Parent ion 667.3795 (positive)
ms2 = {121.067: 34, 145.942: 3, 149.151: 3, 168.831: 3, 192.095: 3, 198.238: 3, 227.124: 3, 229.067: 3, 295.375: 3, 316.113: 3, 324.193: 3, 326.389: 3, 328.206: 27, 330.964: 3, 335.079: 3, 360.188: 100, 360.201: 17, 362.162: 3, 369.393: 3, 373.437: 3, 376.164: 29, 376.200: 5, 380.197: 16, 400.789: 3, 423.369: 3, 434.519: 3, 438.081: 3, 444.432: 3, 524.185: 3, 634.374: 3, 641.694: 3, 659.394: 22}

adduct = [2M+H]+
formula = C18H24FN3O2
smiles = NC(=O)C1CCCN1C1CCN(C(=O)Cc2ccccc2F)CC1
instrument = Bruker timsTOF Pro 2
collision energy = stepped 20/40/60 eV
ccs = 254.0
